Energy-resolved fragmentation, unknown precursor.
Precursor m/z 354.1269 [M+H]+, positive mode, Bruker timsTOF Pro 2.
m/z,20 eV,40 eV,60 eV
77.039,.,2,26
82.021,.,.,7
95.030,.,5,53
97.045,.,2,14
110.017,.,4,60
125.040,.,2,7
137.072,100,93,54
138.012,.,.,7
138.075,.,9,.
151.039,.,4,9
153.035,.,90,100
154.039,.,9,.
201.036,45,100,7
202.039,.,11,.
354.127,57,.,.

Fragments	201.036 C9H7F2O3+, 153.035 C8H6FO2+, 77.039 C6H5+
Formula	C16H17F2N3O4
Smiles	COc1ccc(C(=O)NCc2cc3n(n2)CCCO3)c(OC(F)F)c1
Name	2-(difluoromethoxy)-4-methoxy-N-({5H,6H,7H-pyrazolo[3,2-b][1,3]oxazin-2-yl}methyl)benzamide
